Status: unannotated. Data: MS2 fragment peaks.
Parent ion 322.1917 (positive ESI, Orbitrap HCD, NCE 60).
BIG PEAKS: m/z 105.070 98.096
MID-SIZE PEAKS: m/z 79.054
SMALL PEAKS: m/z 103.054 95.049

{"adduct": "[M+H]+", "neutral_mass": "321.1841", "precursor_ion": "C20H24N3O+", "fragments": "105.070 C8H9+, 98.096 C6H12N+, 79.054 C6H7+", "formula": "C20H23N3O", "rdbe": "11", "groups": "tertiary amine; nitrile; benzene ring; pyridine; piperidine", "smiles": "CC(c1ccccc1)N1CCC(COc2cc(C#N)ccn2)CC1"}
